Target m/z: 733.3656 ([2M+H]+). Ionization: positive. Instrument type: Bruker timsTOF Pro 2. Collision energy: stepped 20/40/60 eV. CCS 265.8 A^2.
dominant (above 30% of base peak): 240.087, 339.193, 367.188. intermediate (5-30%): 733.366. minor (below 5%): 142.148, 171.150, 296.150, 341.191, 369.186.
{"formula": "C16H28F2N2O3S", "precursor_ion": "C32H57F4N4O6S2+", "smiles": "CC(C)CC1C(=O)NCCCN1S(=O)(=O)CC1CCCCC1(F)F", "name": "4-[(2,2-difluorocyclohexyl)methanesulfonyl]-3-(2-methylpropyl)-1,4-diazepan-2-one"}
